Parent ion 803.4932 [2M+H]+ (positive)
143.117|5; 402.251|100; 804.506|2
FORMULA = C21H31N5O3
FRAGMENTS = 402.251 C21H32N5O3+, 143.117 C7H15N2O+
SMILES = CN1CCN(C(=O)c2ccc(CNC(=O)N3CCN4CCOCC4C3)cc2)CC1
NAME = N-{[4-(4-methylpiperazine-1-carbonyl)phenyl]methyl}-octahydropyrazino[2,1-c][1,4]oxazine-8-carboxamide
INSTRUMENT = Bruker timsTOF Pro 2
COLLISION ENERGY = 20 eV
CCS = 283.4
